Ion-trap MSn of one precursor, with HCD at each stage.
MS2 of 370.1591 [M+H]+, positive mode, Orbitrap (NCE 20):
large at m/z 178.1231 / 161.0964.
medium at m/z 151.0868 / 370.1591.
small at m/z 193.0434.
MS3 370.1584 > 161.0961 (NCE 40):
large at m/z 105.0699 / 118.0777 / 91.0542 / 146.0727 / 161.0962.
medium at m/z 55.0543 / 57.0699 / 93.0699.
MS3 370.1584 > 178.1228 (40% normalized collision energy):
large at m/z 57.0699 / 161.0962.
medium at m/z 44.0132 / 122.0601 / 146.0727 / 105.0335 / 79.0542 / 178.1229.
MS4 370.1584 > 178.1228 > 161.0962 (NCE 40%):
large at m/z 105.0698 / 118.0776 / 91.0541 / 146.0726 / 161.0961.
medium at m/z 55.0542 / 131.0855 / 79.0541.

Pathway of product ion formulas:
C20H24N3O2S+ -(C9H11N3OS)-> C11H13O+
C20H24N3O2S+ -(C9H8N2OS)-> C11H16NO+ -(H3N)-> C11H13O+
{"formula": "C20H23N3O2S", "smiles": "CC(=O)Nc1ccc(NC(=S)NC(=O)c2ccc(C(C)(C)C)cc2)cc1", "name": "Tenovin-1"}
